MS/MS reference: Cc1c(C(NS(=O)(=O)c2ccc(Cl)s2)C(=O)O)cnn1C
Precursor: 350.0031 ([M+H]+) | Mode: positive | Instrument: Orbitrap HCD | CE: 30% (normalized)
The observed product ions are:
        MZ    rel_int      label
================================
   56.0493      0.030
   97.0756      0.572    C5H9N2+
  107.0599      0.032    C6H7N2+
  108.0677      0.234    C6H8N2+
  109.0756      0.033    C6H9N2+
  110.0708      0.108    C5H8N3+
  124.0864      0.257   C6H10N3+
  125.0705      0.111   C6H9N2O+
  125.0942      0.059   C6H11N3+
  153.0653      1.000  C7H9N2O2+
  180.9176      0.139 C4H2ClO2S2+
  350.0026      0.057 C11H13ClN3O4S2+
